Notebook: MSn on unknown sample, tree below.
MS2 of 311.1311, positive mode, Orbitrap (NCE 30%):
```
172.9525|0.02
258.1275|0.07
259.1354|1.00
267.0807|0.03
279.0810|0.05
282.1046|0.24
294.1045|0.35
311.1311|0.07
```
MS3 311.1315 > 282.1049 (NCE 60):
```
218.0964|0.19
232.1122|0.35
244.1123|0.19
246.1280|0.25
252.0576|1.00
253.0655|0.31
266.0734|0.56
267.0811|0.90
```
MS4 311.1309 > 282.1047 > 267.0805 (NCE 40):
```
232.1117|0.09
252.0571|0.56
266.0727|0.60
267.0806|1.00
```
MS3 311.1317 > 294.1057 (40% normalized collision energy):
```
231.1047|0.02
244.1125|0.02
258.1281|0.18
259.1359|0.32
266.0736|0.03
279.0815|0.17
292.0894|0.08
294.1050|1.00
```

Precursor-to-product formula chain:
C19H20ClN2+ -(CH3N)-> C18H17ClN+ -(CH3)-> C17H14ClN+
C19H20ClN2+ -(H3N)-> C19H17ClN+
1. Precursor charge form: [M+H]+
2. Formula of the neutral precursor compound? C19H19ClN2
3. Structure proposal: Clc1ccc2c(c1)CCc1cccnc1C2=C1CCNCC1
4. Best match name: Desloratadine
